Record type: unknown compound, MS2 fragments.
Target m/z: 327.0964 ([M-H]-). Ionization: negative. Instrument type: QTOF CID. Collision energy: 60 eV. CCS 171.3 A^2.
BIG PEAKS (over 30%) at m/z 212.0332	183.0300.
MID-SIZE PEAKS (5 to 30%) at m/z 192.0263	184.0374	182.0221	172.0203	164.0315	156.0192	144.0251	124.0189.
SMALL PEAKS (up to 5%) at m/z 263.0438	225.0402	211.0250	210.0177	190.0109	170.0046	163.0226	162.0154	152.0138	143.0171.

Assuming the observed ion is [M-H]-, M is 327.0964 + 1.0073 = 328.1037 Da.
Candidates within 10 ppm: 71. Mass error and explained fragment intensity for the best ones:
C15H15F3N2O3 +0.6 ppm, 98%
C13H12N8O3 +1.3 ppm, 93%
C11H14F2N8S +2.0 ppm, 93%
C11H25N2O3PS2 -2.3 ppm, 94%
C11H22FN2O4PS +4.5 ppm, 94%
Of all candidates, C15H15F3N2O3 explains the product ions best (+0.6 ppm, RDBE 8).
Product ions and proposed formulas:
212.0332 C10H5F3NO-, loss of C5H9NO2
184.0374 C9H5F3N-, loss of C6H9NO3
183.0300 C9H4F3N-, loss of C6H10NO3
172.0203 C10H3FNO-, loss of C5H11F2NO2
164.0315 C9H4F2N-, loss of C6H10FNO3
Substructure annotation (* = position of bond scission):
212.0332 *c1cc2ccc(C(F)(F)F)cc2[nH]c1=O
Pretty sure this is CC(CO)N(C)C(=O)c1cc2ccc(C(F)(F)F)cc2[nH]c1=O - formula checks out as C15H15F3N2O3.
